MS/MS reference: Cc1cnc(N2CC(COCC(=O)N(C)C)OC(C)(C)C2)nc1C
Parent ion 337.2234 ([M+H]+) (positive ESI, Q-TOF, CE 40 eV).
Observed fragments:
{"data": [[162.1034, 100, "C9H12N3+"], [136.0877, 61, "C7H10N3+"], [190.1347, 52, "C11H16N3+"], [86.0611, 24, "C4H8NO+"], [234.1610, 19, "C13H20N3O+"], [265.1669, 18, "C13H21N4O2+"], [319.2140, 13, "C17H27N4O2+"], [174.1037, 12, "C10H12N3+"], [124.0878, 10, "C6H10N3+"], [220.1091, 8, "C11H14N3O2+"], [216.1506, 8, "C13H18N3+"], [192.1141, 7, "C10H14N3O+"], [107.0611, 7, "C6H7N2+"], [150.1035, 6, "C8H12N3+"], [178.1347, 5, "C10H16N3+"], [148.0878, 5, "C8H10N3+"]]}
Ion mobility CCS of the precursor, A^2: 180.0
